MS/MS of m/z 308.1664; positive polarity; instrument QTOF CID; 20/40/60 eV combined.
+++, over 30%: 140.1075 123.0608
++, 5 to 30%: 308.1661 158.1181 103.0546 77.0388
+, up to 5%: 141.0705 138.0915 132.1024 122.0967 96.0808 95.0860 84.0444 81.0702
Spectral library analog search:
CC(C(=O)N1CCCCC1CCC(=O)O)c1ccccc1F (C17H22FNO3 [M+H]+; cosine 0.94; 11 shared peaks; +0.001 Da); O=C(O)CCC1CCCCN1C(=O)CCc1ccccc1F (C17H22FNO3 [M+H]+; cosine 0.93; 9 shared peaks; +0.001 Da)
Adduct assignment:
[M+H]+
Which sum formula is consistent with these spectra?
C17H22FNO3
For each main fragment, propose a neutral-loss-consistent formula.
140.1075 C8H14NO+, 123.0608 C8H8F+, 103.0546 C8H7+
Informative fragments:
77.0388 = phenyl
Structure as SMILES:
CC(C(=O)N1CCCCC1CCC(=O)O)c1cccc(F)c1
Name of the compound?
3-{1-[2-(3-fluorophenyl)propanoyl]piperidin-2-yl}propanoic acid
